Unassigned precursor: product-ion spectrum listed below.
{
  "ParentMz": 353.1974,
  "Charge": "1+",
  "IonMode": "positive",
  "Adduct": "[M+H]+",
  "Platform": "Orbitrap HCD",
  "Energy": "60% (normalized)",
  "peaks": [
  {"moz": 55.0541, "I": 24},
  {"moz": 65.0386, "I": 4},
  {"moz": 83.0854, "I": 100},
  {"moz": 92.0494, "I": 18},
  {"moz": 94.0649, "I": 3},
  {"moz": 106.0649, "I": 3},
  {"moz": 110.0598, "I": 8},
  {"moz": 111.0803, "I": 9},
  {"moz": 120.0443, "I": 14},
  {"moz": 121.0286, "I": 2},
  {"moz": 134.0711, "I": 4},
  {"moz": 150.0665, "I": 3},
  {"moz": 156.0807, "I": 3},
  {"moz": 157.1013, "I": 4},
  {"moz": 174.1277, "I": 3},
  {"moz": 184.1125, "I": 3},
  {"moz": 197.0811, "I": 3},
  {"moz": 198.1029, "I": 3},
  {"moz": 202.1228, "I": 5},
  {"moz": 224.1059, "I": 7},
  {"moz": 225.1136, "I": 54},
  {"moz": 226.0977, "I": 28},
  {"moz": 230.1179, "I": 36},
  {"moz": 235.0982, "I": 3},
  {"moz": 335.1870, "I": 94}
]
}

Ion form [M+H]+; neutral M computed as 353.1974 - 1.0073 = 352.1901.
The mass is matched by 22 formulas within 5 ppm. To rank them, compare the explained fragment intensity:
C20H24N4O2 +0.6 ppm, 99%
C10H22F2N10O2 +1.7 ppm, 93%
C11H26FN8O2P +0.2 ppm, 92%
C12H28N6O4S +2.4 ppm, 85%
The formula C20H24N4O2 best accounts for the observed fragments, at +0.6 ppm and RDBE 11.
Taking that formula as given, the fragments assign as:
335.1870 C20H23N4O+, loss of water (H2O)
230.1179 C14H16NO2+, loss of C6H9N3
226.0977 C13H12N3O+, loss of C7H13NO
225.1136 C13H13N4+, loss of C7H12O2
92.0494 C6H6N+, loss of C14H19N3O2
83.0854 C6H11+, loss of C14H14N4O2
55.0541 C4H7+, loss of C16H18N4O2
These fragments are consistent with 3-cyclohexaneamido-N-{4H,5H,6H-pyrrolo[1,2-b]pyrazol-2-yl}benzamide, C20H24N4O2 (C1CCn2nc(NC(=O)c3cccc(NC(=O)C4CCCCC4)c3)cc21).
